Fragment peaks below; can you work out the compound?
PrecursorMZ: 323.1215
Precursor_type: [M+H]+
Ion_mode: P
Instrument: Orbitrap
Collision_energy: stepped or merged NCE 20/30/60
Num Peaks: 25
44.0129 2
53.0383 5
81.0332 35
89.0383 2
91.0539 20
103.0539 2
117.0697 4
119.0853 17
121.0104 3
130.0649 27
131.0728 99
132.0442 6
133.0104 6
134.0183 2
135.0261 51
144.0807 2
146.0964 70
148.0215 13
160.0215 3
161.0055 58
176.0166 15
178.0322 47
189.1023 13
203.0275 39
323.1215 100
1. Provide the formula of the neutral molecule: C19H18N2OS
2. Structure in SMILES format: Cc1cc(C)c(C=NNC(=O)c2csc3ccccc23)c(C)c1
